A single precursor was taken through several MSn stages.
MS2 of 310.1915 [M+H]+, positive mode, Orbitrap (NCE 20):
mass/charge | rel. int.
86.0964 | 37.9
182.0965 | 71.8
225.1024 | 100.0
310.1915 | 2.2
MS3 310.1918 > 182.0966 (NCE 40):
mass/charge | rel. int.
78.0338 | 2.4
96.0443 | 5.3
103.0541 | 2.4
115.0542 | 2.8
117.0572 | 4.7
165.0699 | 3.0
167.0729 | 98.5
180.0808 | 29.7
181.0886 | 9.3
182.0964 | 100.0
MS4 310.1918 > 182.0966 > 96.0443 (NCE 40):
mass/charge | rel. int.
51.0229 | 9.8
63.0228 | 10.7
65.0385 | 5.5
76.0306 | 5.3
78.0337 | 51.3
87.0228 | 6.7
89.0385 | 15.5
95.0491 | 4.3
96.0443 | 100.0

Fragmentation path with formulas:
C19H24N3O+ -(C6H12N2O)-> C13H12N+
Q: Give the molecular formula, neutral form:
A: C19H23N3O
Q: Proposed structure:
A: C1CCCN(C(=O)NC(Cc2ccccn2)c2ccccc2)C1
